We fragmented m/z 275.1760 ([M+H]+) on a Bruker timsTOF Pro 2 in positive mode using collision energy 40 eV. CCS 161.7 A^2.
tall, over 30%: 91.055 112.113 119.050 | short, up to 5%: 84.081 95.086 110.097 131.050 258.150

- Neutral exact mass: 274.1681
- Loss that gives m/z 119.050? C8H16N2O
- Substructure-indicative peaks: 91.055 = benzyl/tropylium, 84.081 = tetrahydropyridinium (piperidine type)
- Molecular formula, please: C16H22N2O2
- Proper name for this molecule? 1-[1-(2,3-dihydro-1-benzofuran-3-carbonyl)piperidin-3-yl]ethan-1-amine
- Elucidated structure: CC(N)C1CCCN(C(=O)C2COc3ccccc32)C1
